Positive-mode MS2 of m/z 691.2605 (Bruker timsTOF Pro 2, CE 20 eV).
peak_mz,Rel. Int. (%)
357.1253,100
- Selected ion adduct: [2M+Na]+
- Give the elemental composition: C17H22N2O3S
